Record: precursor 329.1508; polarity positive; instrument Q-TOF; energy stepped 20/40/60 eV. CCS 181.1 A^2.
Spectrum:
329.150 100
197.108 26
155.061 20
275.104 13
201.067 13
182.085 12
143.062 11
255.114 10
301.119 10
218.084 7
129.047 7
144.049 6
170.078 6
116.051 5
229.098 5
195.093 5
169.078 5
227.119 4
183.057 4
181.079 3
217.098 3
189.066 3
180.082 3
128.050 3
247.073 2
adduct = [M+H]+
neutral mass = 328.1423
fragments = 275.104 C14H15N2O4+, 201.067 C11H9N2O2+, 197.108 C13H13N2+, 182.085 C12H10N2+, 155.061 C10H7N2+
formula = C18H20N2O4
rdbe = 10
smiles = c1(NC(=O)COCC2CC2)cc(C(=O)OCC)nc2ccccc12
